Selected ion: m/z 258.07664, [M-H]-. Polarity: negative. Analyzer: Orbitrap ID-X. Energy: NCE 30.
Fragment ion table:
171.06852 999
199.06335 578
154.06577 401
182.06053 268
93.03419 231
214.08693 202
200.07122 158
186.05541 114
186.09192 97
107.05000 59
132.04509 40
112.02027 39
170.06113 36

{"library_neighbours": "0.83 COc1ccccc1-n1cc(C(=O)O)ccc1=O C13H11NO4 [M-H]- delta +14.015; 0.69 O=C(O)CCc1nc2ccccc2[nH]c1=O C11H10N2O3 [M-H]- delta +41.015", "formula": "C14H13NO4", "groups": "carboxylic acid, methoxy, benzene ring, pyridine", "smiles": "COc1ccc(C)cc1-n1cc(C(=O)O)ccc1=O", "name": "1-(2-methoxy-5-methylphenyl)-6-oxo-1,6-dihydropyridine-3-carboxylic acid"}
